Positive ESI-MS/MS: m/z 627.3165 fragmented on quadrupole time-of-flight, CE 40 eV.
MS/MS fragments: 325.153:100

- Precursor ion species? [2M+Na]+
- Determine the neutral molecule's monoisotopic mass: 302.1630
- From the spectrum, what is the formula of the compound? C17H22N2O3
- Elemental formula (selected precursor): C34H44N4NaO6+
